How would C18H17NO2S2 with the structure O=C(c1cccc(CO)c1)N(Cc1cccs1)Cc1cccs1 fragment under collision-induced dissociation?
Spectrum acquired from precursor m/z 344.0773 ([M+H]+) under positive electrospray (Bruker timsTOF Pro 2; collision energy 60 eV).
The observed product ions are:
strong (>30%): 97.0111
medium (5-30%): 89.0391 135.0443
CCS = 260.5
